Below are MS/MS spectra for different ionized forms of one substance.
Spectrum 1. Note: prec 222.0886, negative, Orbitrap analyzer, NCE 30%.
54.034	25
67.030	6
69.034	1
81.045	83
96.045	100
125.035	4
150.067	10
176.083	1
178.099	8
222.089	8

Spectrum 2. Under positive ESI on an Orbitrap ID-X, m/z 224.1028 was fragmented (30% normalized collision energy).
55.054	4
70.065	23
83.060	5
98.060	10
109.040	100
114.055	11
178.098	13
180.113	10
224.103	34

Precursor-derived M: 223.0959 from 222.0886 as [M-H]-; 223.0955 from 224.1028 as [M+H]+.
Deduce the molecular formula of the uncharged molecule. C10H13N3O3. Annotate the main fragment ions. from the [M+H]+ precursor, 180.113 C9H14N3O+; 178.098 C9H12N3O+; 114.055 C5H8NO2+; 109.040 C5H5N2O+; 70.065 C4H8N+. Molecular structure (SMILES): Cn1nccc1C(=O)N1CCCC1C(=O)O.
